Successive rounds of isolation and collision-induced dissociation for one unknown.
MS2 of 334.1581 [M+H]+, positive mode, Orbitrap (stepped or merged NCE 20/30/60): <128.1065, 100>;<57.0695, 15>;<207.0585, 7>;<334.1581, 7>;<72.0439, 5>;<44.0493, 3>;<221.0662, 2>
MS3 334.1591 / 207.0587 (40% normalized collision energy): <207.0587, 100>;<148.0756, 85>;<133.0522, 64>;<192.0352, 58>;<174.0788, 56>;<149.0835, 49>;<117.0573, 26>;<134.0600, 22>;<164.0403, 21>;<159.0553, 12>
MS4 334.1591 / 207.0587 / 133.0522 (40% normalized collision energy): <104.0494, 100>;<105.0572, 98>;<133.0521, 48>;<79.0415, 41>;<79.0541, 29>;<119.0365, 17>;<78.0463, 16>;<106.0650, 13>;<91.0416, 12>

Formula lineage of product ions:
C17H24N3O2S+, minus C7H13NO gives C10H11N2OS+
1. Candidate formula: C17H23N3O2S
2. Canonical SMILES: COc1ccc(-c2cnc(SCCNC(=O)C(C)(C)C)[nH]2)cc1
